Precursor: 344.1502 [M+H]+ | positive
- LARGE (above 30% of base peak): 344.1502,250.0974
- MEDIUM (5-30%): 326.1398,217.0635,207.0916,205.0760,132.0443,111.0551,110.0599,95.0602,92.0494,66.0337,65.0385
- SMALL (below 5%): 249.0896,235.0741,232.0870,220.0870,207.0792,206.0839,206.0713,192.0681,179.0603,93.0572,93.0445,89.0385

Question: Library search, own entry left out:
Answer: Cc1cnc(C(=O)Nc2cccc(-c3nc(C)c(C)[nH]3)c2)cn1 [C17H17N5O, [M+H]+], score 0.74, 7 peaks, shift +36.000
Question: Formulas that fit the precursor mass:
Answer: C20H25NS2 (+0.2 ppm), C12H21N7O3S (+0.8 ppm), C20H17N5O (-1.1 ppm); 25 CHNOPSFCl formulas within 5 ppm
Question: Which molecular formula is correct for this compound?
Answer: C20H17N5O
Question: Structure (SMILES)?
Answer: c1ncc(C)nc1C(=O)Nc1cccc(-c2cn3cccc(C)c3n2)c1
Question: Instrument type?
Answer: Orbitrap ID-X, MSn scans merged into one pseudo-MS2
Question: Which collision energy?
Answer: merged NCE 20/40/45/60
